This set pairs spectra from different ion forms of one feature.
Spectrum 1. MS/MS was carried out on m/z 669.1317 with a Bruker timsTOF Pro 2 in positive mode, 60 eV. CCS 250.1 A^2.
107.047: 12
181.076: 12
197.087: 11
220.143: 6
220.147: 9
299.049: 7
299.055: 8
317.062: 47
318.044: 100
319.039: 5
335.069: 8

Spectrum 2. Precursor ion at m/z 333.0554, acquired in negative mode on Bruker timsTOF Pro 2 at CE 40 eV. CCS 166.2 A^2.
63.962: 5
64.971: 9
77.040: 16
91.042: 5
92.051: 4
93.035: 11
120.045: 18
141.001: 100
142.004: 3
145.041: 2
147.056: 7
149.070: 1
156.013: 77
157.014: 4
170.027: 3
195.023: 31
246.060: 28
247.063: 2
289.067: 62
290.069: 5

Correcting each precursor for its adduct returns 334.0622 from 669.1317 as [2M+H]+, 334.0627 from 333.0554 as [M-H]-.
1. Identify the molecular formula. C15H14N2O5S
2. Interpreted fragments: from the [2M+H]+ precursor, 318.044 C15H12NO5S+
3. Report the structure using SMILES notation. c1cc(S(=O)(=O)NCc2cccc(C(N)=O)c2)ccc1C(=O)O
